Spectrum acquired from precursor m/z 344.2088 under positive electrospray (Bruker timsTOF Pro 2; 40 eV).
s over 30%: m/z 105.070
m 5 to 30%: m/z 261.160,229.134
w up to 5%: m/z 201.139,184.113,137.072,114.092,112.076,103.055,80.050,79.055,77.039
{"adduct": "[M+H]+", "formula": "C18H25N5O2", "smiles": "COC1CC(c2nncn2C)N(CC(=O)NCc2cccc(C)c2)C1", "name": "2-[(2S,4R)-4-methoxy-2-(4-methyl-4H-1,2,4-triazol-3-yl)pyrrolidin-1-yl]-N-[(3-methylphenyl)methyl]acetamide"}
